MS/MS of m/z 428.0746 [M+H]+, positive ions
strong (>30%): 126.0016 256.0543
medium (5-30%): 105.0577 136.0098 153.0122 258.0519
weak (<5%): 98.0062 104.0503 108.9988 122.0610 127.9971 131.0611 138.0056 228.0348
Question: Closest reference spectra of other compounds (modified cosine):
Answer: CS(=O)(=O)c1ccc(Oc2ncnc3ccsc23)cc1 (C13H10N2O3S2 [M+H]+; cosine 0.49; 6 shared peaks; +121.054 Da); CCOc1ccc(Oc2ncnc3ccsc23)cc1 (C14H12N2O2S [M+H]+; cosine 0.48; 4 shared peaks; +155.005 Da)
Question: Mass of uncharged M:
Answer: 427.0660
Question: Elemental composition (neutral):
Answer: C20H17N3O4S2
Question: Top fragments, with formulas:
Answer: 256.0543 C13H10N3OS+; 153.0122 C6H5N2OS+; 136.0098 C6H4N2S+; 105.0577 C7H7N+
Question: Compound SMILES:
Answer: COc1ccc(S(=O)(=O)N(C)c2ccc(Oc3ncnc4ccsc34)cc2)cc1
Question: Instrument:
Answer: Bruker timsTOF Pro 2
Question: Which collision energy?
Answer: 60 eV
Question: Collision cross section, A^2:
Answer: 203.8
